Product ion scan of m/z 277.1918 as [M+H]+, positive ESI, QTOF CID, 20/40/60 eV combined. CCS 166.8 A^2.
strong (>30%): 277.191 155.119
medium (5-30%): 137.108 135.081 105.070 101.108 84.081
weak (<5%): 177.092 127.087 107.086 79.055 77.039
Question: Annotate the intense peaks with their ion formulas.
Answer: 155.119 C8H15N2O+; 105.070 C8H9+; 84.081 C5H10N+
Question: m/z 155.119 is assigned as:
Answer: C8H15N2O+
Question: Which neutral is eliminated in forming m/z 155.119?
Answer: C8H10O
Question: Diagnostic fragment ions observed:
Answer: 77.039 = phenyl
Question: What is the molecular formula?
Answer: C16H24N2O2
Question: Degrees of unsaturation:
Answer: 6
Question: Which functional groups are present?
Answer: amide; primary amine; benzene ring; pyrrolidine
Question: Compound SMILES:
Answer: Cc1ccc(OCCC(=O)N2CCC(CN)C2)cc1C
